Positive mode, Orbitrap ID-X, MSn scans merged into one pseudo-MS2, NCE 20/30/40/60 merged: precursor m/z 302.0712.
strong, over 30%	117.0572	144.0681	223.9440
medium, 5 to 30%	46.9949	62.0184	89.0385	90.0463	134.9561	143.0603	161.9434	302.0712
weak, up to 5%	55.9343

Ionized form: [M+H]+. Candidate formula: C13H11N5O2S. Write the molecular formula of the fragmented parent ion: C13H12N5O2S+. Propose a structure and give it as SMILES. c1(N)ncc(S(=O)(=O)Nc2cccc3cccnc23)cn1.
